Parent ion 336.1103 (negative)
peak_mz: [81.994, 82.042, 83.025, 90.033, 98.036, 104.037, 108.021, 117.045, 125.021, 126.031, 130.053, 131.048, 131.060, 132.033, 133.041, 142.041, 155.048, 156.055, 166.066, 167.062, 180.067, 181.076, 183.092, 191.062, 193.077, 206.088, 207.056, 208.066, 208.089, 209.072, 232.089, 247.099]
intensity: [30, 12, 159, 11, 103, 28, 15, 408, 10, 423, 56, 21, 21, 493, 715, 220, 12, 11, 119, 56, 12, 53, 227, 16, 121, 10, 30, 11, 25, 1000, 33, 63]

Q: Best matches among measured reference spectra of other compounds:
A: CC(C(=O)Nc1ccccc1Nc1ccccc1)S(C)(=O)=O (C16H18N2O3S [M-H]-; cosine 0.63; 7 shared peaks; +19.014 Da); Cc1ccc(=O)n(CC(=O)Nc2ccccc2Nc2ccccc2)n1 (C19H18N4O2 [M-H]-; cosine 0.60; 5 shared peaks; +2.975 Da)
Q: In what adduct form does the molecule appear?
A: [M-H]-
Q: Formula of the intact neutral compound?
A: C17H15N5O3
Q: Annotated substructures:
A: amide; aniline nitrogen; benzene ring; pyrimidine
Q: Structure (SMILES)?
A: Nc1c(C(=O)Nc2ccccc2Nc2ccccc2)[nH]c(=O)[nH]c1=O
Q: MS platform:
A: Bruker timsTOF Pro 2
Q: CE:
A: 60 eV
Q: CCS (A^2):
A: 179.4
